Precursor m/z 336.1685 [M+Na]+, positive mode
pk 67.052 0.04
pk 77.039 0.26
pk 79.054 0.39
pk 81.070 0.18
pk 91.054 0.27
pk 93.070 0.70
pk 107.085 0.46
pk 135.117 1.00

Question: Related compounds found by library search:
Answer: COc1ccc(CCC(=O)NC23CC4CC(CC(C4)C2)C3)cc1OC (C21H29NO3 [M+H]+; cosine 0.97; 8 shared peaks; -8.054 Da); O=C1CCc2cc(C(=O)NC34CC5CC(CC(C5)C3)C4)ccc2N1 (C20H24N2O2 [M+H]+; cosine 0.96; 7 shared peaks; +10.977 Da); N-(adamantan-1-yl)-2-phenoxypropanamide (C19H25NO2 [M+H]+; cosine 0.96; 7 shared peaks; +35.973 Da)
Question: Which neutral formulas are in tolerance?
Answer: C10H25ClFN7O (-0.1 ppm), C18H23N3O2 (+0.8 ppm), C8H24FN9OS (-5.0 ppm), C12H25F2N3O4 (-6.5 ppm), C12H28ClN3O4 (+7.8 ppm); 26 CHNOPSFCl formulas within 10 ppm
Question: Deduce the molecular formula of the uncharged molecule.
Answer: C18H23N3O2
Question: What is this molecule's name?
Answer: N-(adamantan-1-yl)-N-(2-cyanoethyl)-5-methyl-1,3-oxazole-4-carboxamide
Question: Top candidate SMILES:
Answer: Cc1ocnc1C(=O)N(CCC#N)C12CC3CC(CC(C3)C1)C2
Question: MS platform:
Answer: Bruker timsTOF Pro 2
Question: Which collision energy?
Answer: 60 eV
Question: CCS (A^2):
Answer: 177.6
